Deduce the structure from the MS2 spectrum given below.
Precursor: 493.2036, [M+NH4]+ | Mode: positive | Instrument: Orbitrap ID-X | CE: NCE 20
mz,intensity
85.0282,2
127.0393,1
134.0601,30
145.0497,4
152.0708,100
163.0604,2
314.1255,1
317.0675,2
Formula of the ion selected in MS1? C20H33N2O12+. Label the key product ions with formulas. 152.0708 C8H10NO2+; 145.0497 C6H9O4+; 134.0601 C8H8NO+. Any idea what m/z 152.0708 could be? C8H10NO2+. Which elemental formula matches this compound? C20H29NO12. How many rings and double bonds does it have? 7. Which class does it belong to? Lipids and lipid-like molecules > Fatty Acyls > Fatty acyl glycosides. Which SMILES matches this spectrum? NC(=O)C(OC1OC(COC2OC(CO)C(O)C(O)C2O)C(O)C(O)C1O)c1ccccc1.
